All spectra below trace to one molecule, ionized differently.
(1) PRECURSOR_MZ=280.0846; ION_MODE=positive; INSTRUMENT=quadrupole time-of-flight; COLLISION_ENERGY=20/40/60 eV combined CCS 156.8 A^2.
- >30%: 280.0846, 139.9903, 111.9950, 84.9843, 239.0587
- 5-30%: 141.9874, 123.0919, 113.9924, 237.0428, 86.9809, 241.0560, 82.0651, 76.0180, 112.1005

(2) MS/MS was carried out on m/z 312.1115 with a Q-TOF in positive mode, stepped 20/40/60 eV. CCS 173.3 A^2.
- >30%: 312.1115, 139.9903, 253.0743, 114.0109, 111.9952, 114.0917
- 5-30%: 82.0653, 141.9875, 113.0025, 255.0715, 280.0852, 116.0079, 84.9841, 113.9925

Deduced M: 311.1035 from 280.0846 as [M+H-CH3OH]+; 311.1042 from 312.1115 as [M+H]+.
{"formula": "C14H18ClN3O3", "fragments": "from the [M+H-CH3OH]+ precursor, 239.0587 C11H12ClN2O2+, 237.0428 C11H10ClN2O2+, 139.9903 C6H3ClNO+, 123.0919 C7H11N2+, 111.9950 C5H3ClN+", "smiles": "CNC(=O)C1(COC)CCCN1C(=O)c1ccncc1Cl"}
